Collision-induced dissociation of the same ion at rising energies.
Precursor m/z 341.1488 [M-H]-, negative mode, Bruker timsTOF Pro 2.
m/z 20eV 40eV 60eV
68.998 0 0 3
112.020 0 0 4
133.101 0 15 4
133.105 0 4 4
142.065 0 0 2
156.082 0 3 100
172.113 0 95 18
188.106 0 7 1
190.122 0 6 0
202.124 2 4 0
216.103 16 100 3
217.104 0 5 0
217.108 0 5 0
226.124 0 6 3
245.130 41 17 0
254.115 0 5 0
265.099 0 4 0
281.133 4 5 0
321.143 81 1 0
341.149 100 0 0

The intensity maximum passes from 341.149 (C17H20F3N2O2-) at low energy to 156.082 (C11H10N-) at high energy.
formula	C17H21F3N2O2
smiles	CC(C)(C)c1ccc(C(=O)NCC(=O)N2CC(C(F)(F)F)C2)cc1
